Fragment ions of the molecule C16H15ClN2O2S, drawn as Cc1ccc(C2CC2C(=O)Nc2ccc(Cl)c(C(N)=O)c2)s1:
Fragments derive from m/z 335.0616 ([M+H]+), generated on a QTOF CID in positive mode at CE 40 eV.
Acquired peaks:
#M/Z;RelativeIntensity;ion
137.0425;100;C8H9S+
165.0374;45;C9H9OS+
163.0216;42;C9H7OS+
150.0137;40;
132.0571;25;
147.0268;24;C9H7S+
103.0549;20;
97.0110;18;C5H5S+
154.0060;14;C7H5ClNO+
135.0265;13;C8H7S+
131.0502;12;
111.0265;11;C6H7S+
126.0108;11;C6H5ClN+
192.0211;10;C10H7ClNO+
Ion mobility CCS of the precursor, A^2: 178.0
